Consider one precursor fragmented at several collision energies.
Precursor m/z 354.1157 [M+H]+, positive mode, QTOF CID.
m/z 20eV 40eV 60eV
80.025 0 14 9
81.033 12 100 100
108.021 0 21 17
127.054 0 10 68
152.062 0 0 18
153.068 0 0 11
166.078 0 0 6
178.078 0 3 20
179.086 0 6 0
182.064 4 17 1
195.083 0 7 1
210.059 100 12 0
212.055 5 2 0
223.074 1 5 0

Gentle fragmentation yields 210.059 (C10H12NO2S+) as the main ion, while stronger fragmentation makes 81.033 (C5H5O+) the main ion.
1. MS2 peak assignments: 210.059 C10H12NO2S+, 182.064 C9H12NOS+, 178.078 C14H10+, 127.054 C10H7+, 108.021 C6H4O2+, 81.033 C5H5O+, 80.025 C5H4O+
2. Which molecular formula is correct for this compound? C20H19NO3S
3. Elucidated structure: O=C(c1ccc(COc2ccc3ccccc3c2)o1)N1CCSCC1
